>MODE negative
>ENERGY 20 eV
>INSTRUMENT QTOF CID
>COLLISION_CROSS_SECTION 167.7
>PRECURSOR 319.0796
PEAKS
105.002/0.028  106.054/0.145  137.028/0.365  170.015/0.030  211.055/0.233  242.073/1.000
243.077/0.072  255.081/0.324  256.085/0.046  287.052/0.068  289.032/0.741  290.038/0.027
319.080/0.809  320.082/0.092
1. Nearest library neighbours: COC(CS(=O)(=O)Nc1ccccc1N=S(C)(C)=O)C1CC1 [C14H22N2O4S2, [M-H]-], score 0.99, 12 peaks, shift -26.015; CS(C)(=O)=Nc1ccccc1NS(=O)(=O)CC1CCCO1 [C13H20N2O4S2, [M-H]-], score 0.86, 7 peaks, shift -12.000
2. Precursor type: [M-H]-
3. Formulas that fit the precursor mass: C12H20N2O4S2 (+1.3 ppm), C9H16ClF3N4O3 (+1.8 ppm), C12H20F4OS2 (-7.2 ppm); 79 CHNOPSFCl formulas within 10 ppm
4. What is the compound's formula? C12H20N2O4S2
5. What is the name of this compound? N-(2-{[dimethyl(oxo)-lambda6-sulfanylidene]amino}phenyl)-2-methoxypropane-1-sulfonamide
6. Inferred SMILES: COC(C)CS(=O)(=O)Nc1ccccc1N=S(C)(C)=O
